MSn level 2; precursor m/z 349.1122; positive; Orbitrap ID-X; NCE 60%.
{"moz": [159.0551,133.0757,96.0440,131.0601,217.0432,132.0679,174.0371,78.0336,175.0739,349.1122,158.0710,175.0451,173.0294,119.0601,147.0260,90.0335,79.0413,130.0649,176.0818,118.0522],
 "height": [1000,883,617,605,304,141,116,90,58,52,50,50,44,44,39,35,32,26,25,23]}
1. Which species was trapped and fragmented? [M+H]+
2. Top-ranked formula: C19H16N4OS
3. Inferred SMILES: Cc1nc2ccccn2c1C(=O)NCc1cncc(-c2cccs2)c1
